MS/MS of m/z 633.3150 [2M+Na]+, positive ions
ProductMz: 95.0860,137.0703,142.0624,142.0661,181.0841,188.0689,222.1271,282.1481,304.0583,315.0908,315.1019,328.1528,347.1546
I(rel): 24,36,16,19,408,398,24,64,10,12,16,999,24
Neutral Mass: 305.1627
Formula: C17H23NO4
Groups: carboxylic acid; amide; benzene ring
Smiles: CC1CCC(CCC(=O)NC(Cc2ccccc2)C(=O)O)O1
Name: (2S)-2-[3-(5-methyloxolan-2-yl)propanamido]-3-phenylpropanoic acid
Instrument: Bruker timsTOF Pro 2
Collision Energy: 60 eV
Ccs: 243.8
